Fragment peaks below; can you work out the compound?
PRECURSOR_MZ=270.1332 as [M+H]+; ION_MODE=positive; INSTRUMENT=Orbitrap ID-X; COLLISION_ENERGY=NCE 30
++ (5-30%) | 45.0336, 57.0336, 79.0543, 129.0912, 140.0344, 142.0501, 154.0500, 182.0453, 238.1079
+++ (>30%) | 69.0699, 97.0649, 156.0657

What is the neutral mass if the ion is [M+H]+? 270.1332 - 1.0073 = 269.1259 Da.
5 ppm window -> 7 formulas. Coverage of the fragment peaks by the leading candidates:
C11H21F2NO2S -0.7 ppm, 98%
C13H19NO5 -1.5 ppm, 100%
C7H20N5O4P +2.4 ppm, 72%
Looks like C13H19NO5 is the answer: fragments fit, -1.5 ppm, RDBE 5.
The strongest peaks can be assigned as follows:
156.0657 C7H10NO3+, loss of C6H10O2
154.0500 C7H8NO3+, loss of C6H12O2
129.0912 C7H13O2+, loss of C6H7NO3
97.0649 C6H9O+, loss of C7H11NO4
69.0699 C5H9+, loss of C8H11NO5
Which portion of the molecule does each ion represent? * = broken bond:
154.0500 *C1Oc2cc(C)[nH]c(=O)c2O1
129.0912 *C(*)C(O)(CC(C)C)OC
97.0649 *C(*)(CC(C)C)OC
Output: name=2-(1-hydroxy-1-methoxy-3-methylbutyl)-6-methyl-5H-[1,3]dioxolo[4,5-c]pyridin-4-one; formula=C13H19NO5; smiles=COC(O)(CC(C)C)C1Oc2cc(C)[nH]c(=O)c2O1
